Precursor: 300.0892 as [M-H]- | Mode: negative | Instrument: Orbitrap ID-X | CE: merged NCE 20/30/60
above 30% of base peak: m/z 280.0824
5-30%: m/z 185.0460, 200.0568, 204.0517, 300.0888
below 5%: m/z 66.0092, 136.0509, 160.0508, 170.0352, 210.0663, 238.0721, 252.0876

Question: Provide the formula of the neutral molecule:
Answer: C14H12FN5O2
Question: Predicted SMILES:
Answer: Cc1nc2nc(NC(=O)c3ccccc3F)[nH]n2c(=O)c1C
Question: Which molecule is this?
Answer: 2-fluoro-N-(7-hydroxy-5,6-dimethyl[1,2,4]triazolo[1,5-a]pyrimidin-2-yl)benzamide
